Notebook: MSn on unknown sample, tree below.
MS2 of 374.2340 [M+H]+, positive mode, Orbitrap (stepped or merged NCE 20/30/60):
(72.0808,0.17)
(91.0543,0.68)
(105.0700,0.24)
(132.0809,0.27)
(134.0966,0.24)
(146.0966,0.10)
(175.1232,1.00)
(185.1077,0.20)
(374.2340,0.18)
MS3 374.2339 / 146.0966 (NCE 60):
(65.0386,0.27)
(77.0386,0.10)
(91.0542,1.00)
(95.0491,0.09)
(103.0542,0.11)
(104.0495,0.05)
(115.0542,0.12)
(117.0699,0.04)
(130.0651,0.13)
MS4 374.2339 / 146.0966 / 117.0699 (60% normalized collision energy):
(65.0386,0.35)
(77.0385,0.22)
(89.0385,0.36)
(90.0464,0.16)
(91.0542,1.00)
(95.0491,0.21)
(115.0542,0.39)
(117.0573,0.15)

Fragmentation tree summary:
C23H28N5+, minus C13H16N4 gives C10H12N+, minus CH3N gives C9H9+
formula: C23H27N5
smiles: Cc1nn(-c2ccccc2)c(C)c1C=NN1CCN(Cc2ccccc2)CC1
name: SANT-1
